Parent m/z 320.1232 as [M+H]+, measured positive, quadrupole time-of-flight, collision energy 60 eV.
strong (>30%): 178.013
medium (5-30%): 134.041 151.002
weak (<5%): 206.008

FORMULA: C16H18FN3OS
SMILES: c1cccc(F)c1-c1ncc(C(=O)N2CCCC(NC)C2)s1
